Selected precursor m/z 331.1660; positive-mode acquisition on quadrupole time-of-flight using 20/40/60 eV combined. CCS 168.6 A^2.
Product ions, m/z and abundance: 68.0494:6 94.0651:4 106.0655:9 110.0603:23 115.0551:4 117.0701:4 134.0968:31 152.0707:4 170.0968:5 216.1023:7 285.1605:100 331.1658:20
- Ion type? [M+H]+
- Which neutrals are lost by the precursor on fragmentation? CH2O2 (formic acid (or H2O + CO)) to 285.1605
- Give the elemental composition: C18H22N2O4
- Propose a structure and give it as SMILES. Cc1noc(C)c1CCC(=O)Nc1ccc(C(C)(C)C(=O)O)cc1
- Chemical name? 2-{4-[3-(3,5-dimethyl-1,2-oxazol-4-yl)propanamido]phenyl}-2-methylpropanoic acid
